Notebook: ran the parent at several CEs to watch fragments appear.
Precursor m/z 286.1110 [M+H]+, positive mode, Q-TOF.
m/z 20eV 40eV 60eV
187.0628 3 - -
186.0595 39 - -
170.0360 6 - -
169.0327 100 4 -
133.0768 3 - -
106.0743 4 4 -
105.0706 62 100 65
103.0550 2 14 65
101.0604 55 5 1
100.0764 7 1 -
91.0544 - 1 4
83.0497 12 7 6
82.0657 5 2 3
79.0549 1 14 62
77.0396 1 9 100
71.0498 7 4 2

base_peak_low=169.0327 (C8H9O2S+); base_peak_high=77.0396 (C6H5+)
fragments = 186.0595 C8H12NO2S+, 169.0327 C8H9O2S+, 105.0706 C8H9+, 103.0550 C8H7+, 101.0604 C5H9O2+, 83.0497 C5H7O+, 77.0396 C6H5+
formula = C13H19NO4S
smiles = O=S(=O)(NC1(CO)CCOC1)c1ccc(C)cc1C
